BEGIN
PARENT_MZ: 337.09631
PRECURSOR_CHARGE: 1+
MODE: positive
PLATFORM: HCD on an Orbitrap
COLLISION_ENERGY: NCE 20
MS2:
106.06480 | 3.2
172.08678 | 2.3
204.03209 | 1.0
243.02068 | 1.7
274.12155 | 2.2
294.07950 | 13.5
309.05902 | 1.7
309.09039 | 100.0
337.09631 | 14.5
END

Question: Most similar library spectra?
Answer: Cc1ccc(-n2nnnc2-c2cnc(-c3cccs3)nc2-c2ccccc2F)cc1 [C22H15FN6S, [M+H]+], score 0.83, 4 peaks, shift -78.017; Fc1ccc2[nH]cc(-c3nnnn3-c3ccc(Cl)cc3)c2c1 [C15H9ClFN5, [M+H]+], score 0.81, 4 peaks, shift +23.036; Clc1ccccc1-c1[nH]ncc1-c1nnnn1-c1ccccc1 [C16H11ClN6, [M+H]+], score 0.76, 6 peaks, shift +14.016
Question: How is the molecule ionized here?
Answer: [M+H]+
Question: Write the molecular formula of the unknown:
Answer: C17H13ClN6
Question: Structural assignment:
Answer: Cc1ccc(-n2nnnc2-c2cnn(-c3ccc(Cl)cc3)c2)cc1
